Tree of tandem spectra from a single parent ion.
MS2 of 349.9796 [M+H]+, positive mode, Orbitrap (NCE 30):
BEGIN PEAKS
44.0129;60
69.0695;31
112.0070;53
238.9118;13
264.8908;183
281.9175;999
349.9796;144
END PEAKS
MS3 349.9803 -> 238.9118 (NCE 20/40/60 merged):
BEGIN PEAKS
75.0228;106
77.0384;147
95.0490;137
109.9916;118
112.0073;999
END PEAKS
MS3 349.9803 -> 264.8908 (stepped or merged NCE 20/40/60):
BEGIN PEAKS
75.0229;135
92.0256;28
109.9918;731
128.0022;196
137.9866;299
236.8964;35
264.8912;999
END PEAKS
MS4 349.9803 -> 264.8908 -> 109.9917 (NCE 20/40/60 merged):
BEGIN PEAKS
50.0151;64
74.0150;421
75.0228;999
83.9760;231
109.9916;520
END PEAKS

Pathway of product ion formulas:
C12H14ClINO+ -(C6H9NO)-> C6H5ClI+
C12H14ClINO+ -(C5H11N)-> C7H3ClIO+ -(CIO)-> C6H3Cl+
1. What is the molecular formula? C12H13ClINO
2. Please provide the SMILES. Ic1ccc(Cl)c(C(=O)NC2CCCC2)c1
